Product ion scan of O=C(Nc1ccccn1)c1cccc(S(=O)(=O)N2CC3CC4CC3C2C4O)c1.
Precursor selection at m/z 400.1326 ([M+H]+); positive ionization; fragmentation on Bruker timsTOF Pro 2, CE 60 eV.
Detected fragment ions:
medium (5–30 %): 213.066,120.081 [C8H10N+],104.026,127.055,184.991,77.040 [C6H5+],168.996 [C7H5O3S+],169.076 [C11H9N2+],234.023,185.072 | strong (> 30 %): 121.029,142.066,170.061,115.055,121.040 [C6H5N2O+],198.079,180.069,197.072 [C12H9N2O+],78.035 [C5H4N+],105.034 [C7H5O+]
CCS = 190.8
